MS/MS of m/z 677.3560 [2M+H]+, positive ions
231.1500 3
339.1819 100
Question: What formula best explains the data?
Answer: C19H22N4O2
Question: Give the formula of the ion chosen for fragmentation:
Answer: C38H45N8O4+
Question: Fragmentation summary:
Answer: 339.1819 C19H23N4O2+
Question: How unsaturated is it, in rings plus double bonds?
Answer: 11
Question: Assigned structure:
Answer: Cc1[nH]ncc1C(=O)N1CC(CCN2CCCC2=O)c2ccccc21
Question: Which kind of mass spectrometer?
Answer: Bruker timsTOF Pro 2
Question: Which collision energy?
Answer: 20 eV
Question: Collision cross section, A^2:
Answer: 261.5
